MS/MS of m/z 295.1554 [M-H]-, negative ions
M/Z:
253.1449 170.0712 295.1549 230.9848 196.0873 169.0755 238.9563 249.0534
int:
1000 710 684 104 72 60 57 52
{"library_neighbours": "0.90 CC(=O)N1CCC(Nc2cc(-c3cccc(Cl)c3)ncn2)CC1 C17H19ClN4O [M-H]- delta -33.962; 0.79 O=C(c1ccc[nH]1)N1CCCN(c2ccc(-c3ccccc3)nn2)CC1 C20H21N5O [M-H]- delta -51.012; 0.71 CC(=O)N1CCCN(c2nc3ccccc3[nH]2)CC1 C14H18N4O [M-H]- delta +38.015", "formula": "C17H20N4O", "smiles": "C1CN(C(C)=O)CCC1Nc1cc(-c2ccccc2)ncn1", "name": "1-{4-[(6-phenylpyrimidin-4-yl)amino]piperidin-1-yl}ethan-1-one", "instrument": "Orbitrap ID-X", "collision_energy": "stepped or merged NCE 20/30/60"}
